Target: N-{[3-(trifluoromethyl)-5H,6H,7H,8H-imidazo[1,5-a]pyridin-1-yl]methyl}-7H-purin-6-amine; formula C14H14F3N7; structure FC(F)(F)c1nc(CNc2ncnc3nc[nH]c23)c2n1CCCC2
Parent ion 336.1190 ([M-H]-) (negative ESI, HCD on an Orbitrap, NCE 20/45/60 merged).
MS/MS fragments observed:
abundant, over 30%: m/z 134.0466	336.1189
less abundant, 5 to 30%: m/z 107.0359	133.0389
low abundance, up to 5%: m/z 92.0249	132.0311	146.0467
